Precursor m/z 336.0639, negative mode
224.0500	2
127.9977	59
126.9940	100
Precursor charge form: [M-H]-
Which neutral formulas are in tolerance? C16H16ClNO5 (-1.6 ppm), C13H7F4N7 (+3.8 ppm), C10H19F3NO4PS (-3.8 ppm), C8H21Cl2N5O3S (-9.0 ppm); 93 CHNOPSFCl formulas within 10 ppm
Identify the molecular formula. C16H16ClNO5
Annotate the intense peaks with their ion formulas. 126.9940 C6H4ClO-
Output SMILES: Cc1cc(C(=O)O)oc1C(=O)NCC(C)Oc1cccc(Cl)c1
Which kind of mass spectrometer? Bruker timsTOF Pro 2
Energy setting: 60 eV
Collision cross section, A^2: 199.6
